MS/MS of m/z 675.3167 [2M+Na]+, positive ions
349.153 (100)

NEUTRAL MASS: 326.1630
FORMULA: C19H22N2O3
PRECURSOR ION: C38H44N4NaO6+
RDBE: 10
INSTRUMENT: Bruker timsTOF Pro 2
COLLISION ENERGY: 20 eV
CCS: 265.7
